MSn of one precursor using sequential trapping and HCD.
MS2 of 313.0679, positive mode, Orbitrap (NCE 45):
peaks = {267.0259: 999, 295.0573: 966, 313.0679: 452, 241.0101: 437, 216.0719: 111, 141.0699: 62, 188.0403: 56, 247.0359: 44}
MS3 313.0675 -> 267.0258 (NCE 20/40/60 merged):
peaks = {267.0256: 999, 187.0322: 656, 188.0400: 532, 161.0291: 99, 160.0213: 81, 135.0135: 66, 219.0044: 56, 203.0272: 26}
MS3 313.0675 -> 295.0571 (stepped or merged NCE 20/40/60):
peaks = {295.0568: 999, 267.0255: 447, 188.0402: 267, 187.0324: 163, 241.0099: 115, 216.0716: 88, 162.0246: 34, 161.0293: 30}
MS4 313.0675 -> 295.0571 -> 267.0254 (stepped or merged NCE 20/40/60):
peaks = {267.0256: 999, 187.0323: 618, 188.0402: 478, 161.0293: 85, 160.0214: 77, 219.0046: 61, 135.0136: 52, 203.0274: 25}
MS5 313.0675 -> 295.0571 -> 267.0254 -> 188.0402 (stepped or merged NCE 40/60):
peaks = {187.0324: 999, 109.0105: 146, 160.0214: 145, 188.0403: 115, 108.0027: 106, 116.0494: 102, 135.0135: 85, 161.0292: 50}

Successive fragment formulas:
C13H17N2O3S2+ -(C2H6O)-> C11H11N2O2S2+
C13H17N2O3S2+ -(H2O)-> C13H15N2O2S2+ -(C2H4)-> C11H11N2O2S2+ -(CH3O2S)-> C10H8N2S+
{"adduct": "[M+H]+", "formula": "C13H16N2O3S2", "smiles": "CS(=O)(=O)c1cccc2sc(N3CCCC(O)C3)nc12"}
